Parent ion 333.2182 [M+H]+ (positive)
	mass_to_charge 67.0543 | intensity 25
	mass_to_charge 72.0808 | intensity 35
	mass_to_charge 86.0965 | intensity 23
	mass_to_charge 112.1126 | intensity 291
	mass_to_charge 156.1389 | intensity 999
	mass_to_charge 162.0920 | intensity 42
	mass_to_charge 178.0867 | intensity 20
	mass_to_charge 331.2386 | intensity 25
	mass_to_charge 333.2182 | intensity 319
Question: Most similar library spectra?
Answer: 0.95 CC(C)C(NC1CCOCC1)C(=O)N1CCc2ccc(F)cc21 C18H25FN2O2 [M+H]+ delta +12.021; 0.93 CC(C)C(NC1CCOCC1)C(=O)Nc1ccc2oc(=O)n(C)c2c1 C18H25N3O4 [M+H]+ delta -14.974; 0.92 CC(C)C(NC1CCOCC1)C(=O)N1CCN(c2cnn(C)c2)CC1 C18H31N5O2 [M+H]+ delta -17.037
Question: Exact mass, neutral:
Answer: 332.2100
Question: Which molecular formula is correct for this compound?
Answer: C19H28N2O3
Question: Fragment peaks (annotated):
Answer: 162.0920 C10H12NO+; 156.1389 C9H18NO+; 112.1126 C7H14N+; 72.0808 C4H10N+
Question: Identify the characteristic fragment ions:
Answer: 72.0808 = valine immonium
Question: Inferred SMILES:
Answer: CC(C)C(NC1CCOCC1)C(=O)Nc1ccc2c(c1)CCCO2
Question: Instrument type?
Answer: Bruker timsTOF Pro 2
Question: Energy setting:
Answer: stepped 20/40/60 eV
Question: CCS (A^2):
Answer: 191.2
